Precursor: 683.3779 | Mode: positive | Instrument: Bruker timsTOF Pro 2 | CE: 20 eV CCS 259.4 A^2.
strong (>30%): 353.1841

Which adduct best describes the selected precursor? [2M+Na]+
Molecular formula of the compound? C19H26N2O3
